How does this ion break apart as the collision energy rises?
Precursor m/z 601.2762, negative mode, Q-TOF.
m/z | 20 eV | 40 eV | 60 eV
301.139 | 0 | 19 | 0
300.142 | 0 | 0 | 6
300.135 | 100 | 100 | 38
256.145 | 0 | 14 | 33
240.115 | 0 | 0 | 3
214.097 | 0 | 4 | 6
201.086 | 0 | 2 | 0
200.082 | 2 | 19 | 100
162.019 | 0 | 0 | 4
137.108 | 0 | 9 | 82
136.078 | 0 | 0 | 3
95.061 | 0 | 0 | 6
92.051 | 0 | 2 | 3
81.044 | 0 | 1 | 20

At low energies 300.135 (C16H18N3O3-) dominates the spectrum; 200.082 (C11H10N3O-) does so at high energies.
Question: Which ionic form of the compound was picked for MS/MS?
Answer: [2M-H]-
Question: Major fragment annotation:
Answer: 300.135 C16H18N3O3-; 256.145 C15H18N3O-; 200.082 C11H10N3O-; 137.108 C8H13N2-; 81.044 C4H5N2-
Question: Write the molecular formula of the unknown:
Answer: C16H19N3O3
Question: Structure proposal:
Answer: Cc1c(C(=O)Nc2cccc(C(=O)O)c2)cnn1CC(C)C
